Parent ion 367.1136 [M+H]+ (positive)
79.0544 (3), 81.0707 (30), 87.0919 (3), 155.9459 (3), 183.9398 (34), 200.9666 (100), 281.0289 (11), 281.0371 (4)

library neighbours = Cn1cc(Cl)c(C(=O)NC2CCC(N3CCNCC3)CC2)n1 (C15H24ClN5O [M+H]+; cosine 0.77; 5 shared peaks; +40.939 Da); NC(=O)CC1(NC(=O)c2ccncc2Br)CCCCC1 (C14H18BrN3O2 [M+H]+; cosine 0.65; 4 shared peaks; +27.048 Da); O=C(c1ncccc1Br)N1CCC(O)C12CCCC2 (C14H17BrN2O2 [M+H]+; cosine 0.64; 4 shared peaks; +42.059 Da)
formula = C16H23BrN4O
rdbe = 7
smiles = C1CN(C2CCC(NC(=O)c3ccncc3Br)CC2)CCN1
instrument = Bruker timsTOF Pro 2
collision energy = 40 eV
ccs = 206.1
